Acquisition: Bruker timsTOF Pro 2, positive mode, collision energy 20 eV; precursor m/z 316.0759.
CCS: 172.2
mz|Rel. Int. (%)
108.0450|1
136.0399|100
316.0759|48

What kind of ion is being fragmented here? [M+H]+. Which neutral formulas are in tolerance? C8H19ClN5O2PS (+0.2 ppm), C15H13N3O3S (+2.7 ppm), C7H9F4N7O3 (-5.3 ppm), C14H16Cl2FN3 (-6.1 ppm), C12H14F5NOS (-9.5 ppm); 62 CHNOPSFCl formulas within 10 ppm. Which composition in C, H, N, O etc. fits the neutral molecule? C15H13N3O3S. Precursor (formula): C15H14N3O3S+. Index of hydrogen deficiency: 11. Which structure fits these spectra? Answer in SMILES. COc1ccc(C(=O)Nc2nc3c(OC)cccc3s2)cn1. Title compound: 6-methoxy-N-(4-methoxy-1,3-benzothiazol-2-yl)pyridine-3-carboxamide.
